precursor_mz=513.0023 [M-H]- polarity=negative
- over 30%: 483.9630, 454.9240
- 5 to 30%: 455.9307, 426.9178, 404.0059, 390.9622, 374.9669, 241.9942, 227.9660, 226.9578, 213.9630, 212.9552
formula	C18H18N4O6S4
fragments	483.9630 C16H12N4O6S4-, 454.9240 C14H7N4O6S4-, 241.9942 C9H8NO3S2-, 226.9578 C7H3N2O3S2-, 213.9630 C7H4NO3S2-
class	Organoheterocyclic compounds / Benzothiazoles
groups	sulfonic acid; benzene ring; thiazole
smiles	CCn1c(=NN=c2sc3cc(S(=O)(=O)O)ccc3n2CC)sc2cc(S(=O)(=O)O)ccc21
name	ABTS
instrument	Orbitrap ID-X
collision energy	NCE 60%
